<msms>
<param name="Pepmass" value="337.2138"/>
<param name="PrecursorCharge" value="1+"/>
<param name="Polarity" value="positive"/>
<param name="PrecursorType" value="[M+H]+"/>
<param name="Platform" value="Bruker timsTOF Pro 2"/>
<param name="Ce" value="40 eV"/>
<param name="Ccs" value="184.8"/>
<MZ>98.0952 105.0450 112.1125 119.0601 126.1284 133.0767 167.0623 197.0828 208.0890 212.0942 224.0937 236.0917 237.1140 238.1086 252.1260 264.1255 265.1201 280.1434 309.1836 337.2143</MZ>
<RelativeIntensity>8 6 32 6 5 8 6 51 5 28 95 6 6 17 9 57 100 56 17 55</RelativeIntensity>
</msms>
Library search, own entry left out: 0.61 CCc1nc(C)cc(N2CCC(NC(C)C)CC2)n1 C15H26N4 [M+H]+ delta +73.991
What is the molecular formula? C19H24N6
Annotated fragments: 309.1836 C17H21N6+; 280.1434 C15H16N6+; 264.1255 C15H14N5+; 238.1086 C13H12N5+; 224.0937 C12H10N5+; 212.0942 C11H10N5+; 197.0828 C11H9N4+; 112.1125 C7H14N+
Deduced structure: CCN(CC)C1CCN(c2ccc3nnc(-c4ccccc4)n3n2)C1
